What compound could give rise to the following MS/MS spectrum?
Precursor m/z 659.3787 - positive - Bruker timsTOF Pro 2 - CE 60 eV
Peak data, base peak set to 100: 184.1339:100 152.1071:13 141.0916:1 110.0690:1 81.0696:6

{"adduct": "[2M+H]+", "neutral_mass": "329.1852", "formula": "C17H23N5O2", "rdbe": "9", "groups": "ester; methoxy; secondary amine; benzene ring", "smiles": "COC(=O)C1CCC(NC(C)c2nnnn2-c2ccccc2)CC1"}
